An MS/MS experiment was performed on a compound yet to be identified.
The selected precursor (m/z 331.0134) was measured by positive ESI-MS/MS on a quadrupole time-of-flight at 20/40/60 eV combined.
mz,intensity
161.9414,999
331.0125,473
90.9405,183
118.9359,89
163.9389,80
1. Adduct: [M+H]+
2. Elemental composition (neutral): C10H10ClF3N2O3S
3. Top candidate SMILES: CC1C(C(F)(F)F)OCCN1C(=O)c1snc(O)c1Cl
